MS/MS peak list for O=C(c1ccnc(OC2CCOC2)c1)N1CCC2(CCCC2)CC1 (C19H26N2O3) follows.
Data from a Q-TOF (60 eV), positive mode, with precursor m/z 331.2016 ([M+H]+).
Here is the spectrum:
{"MZ": [78.0338, 81.0700, 96.0444, 122.0239, 124.0398, 138.1281, 166.1230, 261.1598],
 "RelativeIntensity": [0.33, 0.15, 1.00, 0.17, 0.20, 0.18, 0.22, 0.32]}
CCS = 188.4
